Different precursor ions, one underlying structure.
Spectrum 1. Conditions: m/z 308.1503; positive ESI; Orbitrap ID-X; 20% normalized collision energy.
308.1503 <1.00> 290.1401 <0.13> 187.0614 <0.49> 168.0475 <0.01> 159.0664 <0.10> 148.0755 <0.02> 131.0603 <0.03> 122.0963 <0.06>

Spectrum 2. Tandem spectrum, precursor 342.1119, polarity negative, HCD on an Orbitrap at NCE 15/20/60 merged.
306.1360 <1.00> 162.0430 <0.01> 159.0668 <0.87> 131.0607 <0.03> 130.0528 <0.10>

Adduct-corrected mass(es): 307.1430 from 308.1503 as [M+H]+, 307.1425 from 342.1119 as [M+Cl]-.
Formula: C17H17N5O
Fragments: from the [M+H]+ precursor, 290.1401 C17H16N5+; 187.0614 C9H7N4O+; 159.0664 C8H7N4+; 122.0963 C8H12N+
Smiles: c1cccnc1-c1n[nH]c(CC(=O)Nc2cc(C)cc(C)c2)n1
Name: N~1~-(3,5-DIMETHYLPHENYL)-2-[3-(2-PYRIDYL)-1H-1,2,4-TRIAZOL-5-YL]ACETAMIDE
